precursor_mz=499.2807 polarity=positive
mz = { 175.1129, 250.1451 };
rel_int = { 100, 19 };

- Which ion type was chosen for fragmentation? [2M+H]+
- Assigned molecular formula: C14H19NO3
- Main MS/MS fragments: 250.1451 C14H20NO3+; 175.1129 C12H15O+
- What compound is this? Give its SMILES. COc1ccc2c(c1)CCCC2CNC(=O)CO
- Instrument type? Bruker timsTOF Pro 2
- CE: 40 eV
- Collision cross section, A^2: 211.4
